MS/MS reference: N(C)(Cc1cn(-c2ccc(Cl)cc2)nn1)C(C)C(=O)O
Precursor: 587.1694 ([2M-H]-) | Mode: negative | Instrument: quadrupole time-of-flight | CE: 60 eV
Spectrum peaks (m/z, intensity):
peak_mz <- c(102.0557, 110.0608, 112.0762, 126.0114, 150.0113)
rel <- c(999, 24, 84, 63, 307)
ion <- c("C4H8NO2-", NA, NA, NA, NA)
CCS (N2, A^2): 226.5
